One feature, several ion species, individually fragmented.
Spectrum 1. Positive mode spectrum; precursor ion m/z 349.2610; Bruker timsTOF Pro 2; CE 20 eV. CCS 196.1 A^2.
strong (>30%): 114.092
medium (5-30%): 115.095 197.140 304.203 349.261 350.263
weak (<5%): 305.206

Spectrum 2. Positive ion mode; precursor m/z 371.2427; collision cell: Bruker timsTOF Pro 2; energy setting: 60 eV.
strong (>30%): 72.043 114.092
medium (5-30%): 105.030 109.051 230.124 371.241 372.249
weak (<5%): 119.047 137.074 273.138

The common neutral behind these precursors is 348.2537 from 349.2610 as [M+H]+, 348.2535 from 371.2427 as [M+Na]+.
formula	C19H32N4O2
fragments	from the [M+Na]+ precursor, 230.124 C11H17N3NaO+; 119.047 C6H8NaO+; 114.092 C6H12NO+; 105.030 C5H6NaO+; 72.043 C3H6NO+
smiles	CC(C)C1CCC(C(=O)Nc2ccn(CCCC(=O)N(C)C)n2)CC1
